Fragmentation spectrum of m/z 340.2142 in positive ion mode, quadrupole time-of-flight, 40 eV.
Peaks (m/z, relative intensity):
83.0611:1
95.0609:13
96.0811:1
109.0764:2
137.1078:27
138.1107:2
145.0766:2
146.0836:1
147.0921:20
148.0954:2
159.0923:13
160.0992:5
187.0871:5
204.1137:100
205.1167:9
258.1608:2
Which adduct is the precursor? [M+H]+. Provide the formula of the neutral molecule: C19H25N5O. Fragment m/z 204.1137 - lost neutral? C8H12N2. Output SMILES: CCc1nc2ccccc2n1CC(=O)NC(c1cnn(C)c1)C(C)C.
